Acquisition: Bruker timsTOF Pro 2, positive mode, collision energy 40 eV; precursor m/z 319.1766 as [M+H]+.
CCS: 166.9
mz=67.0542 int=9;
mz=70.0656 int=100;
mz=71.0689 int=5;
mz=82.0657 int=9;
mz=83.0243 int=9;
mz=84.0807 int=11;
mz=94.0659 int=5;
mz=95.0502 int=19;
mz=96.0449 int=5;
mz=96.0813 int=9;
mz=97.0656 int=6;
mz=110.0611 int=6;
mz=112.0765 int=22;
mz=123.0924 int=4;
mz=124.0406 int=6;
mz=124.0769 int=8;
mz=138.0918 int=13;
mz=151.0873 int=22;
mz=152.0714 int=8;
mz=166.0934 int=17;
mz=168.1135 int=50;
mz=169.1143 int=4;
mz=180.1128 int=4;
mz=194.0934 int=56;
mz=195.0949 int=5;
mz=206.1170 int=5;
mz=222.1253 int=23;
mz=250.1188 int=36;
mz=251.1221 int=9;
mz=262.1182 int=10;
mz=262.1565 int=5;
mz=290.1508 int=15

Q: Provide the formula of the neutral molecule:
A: C16H22N4O3
Q: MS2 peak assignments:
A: 250.1188 C12H16N3O3+, 222.1253 C11H16N3O2+, 194.0934 C9H12N3O2+, 168.1135 C8H14N3O+, 151.0873 C8H11N2O+, 112.0765 C6H10NO+, 95.0502 C6H7O+, 70.0656 C4H8N+
Q: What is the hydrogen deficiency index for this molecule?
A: 8
Q: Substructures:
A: amide; lactam; piperidine
Q: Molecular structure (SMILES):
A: Cc1noc(C2CCN(C(=O)C3CC(=O)N(C4CC4)C3)CC2)n1
